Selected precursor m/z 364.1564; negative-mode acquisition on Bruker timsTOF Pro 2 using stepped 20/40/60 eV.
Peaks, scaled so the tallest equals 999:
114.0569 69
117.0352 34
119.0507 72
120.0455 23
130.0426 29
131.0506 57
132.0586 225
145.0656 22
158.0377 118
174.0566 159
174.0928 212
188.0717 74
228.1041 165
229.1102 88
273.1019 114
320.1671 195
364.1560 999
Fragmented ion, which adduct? [M-H]-. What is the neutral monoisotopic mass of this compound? 365.1627. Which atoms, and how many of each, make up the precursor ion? C22H22NO4-. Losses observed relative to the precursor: CO2 (carbon dioxide) to 320.1671. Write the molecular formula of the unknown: C22H23NO4. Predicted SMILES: O=C(O)C1CCN(C(=O)C2CC2c2ccc(OCc3ccccc3)cc2)C1.
